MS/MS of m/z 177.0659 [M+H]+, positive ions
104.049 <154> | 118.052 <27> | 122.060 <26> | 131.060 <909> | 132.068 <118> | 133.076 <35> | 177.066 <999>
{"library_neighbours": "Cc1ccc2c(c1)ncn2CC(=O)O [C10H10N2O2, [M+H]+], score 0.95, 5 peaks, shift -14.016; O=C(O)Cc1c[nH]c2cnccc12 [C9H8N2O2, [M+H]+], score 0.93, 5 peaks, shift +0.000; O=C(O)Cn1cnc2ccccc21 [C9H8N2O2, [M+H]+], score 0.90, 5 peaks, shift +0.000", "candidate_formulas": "C9H8N2O2 (+0.3 ppm)", "formula": "C9H8N2O2", "smiles": "O=C(O)Cc1c[nH]c2ncccc12", "instrument": "Orbitrap ID-X", "collision_energy": "NCE 20/45/60 merged"}
